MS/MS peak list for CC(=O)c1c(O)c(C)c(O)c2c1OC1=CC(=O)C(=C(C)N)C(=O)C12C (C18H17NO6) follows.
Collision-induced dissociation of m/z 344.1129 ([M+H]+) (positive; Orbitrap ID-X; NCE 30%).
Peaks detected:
84.044 80 C4H6NO+
233.081 12 C13H13O4+
261.076 25 C14H13O5+
274.108 11 C15H16NO4+
284.092 11 C16H14NO4+
287.079 21 C15H13NO5+
299.092 11 C17H15O5+
302.103 49 C16H16NO5+
316.118 31 C17H18NO5+
326.102 41 C18H16NO5+
329.089 100 C17H15NO6+
344.113 50 C18H18NO6+
